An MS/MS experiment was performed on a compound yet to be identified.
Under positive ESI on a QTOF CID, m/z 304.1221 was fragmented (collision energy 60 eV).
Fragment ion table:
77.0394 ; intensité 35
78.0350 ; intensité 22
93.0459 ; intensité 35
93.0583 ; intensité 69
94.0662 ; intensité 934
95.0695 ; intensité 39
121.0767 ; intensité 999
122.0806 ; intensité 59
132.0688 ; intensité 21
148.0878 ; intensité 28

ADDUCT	[M+H]+
PRECURSOR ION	C16H19ClN3O+
FRAGMENTS	121.0767 C7H9N2+; 93.0583 C6H7N+; 77.0394 C6H5+
FORMULA	C16H18ClN3O
SMILES	c12c(N)ccnc1CCN(Cc1ccc(OC)c(Cl)c1)C2
NAME	6-[(3-chloro-4-methoxyphenyl)methyl]-5,6,7,8-tetrahydro-1,6-naphthyridin-4-amine
